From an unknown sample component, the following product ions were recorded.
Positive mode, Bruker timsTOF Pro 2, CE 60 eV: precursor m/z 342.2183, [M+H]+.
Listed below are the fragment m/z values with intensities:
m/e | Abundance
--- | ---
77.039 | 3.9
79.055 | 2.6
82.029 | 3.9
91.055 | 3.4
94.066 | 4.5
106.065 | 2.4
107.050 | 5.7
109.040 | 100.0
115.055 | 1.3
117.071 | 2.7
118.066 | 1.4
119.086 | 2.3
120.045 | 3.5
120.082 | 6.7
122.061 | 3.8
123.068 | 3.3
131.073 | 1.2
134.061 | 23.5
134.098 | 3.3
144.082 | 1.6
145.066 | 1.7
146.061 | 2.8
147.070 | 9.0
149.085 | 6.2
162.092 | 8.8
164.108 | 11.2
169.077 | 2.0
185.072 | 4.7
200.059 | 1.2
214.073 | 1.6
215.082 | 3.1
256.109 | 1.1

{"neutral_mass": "341.2103", "precursor_ion": "C20H28N3O2+", "fragments": "164.108 C10H14NO+; 162.092 C10H12NO+; 149.085 C9H11NO+; 147.070 C9H9NO+; 134.061 C8H8NO+; 120.082 C8H10N+; 109.040 C5H5N2O+; 107.050 C7H7O+", "diagnostic_ions": "77.039 = phenyl", "formula": "C20H27N3O2", "rdbe": "9", "groups": "amide; benzene ring; pyrazole", "smiles": "C(CC)(CC)n1ncc(C(=O)N2CC(C)Oc3cc(C)ccc32)c1C"}
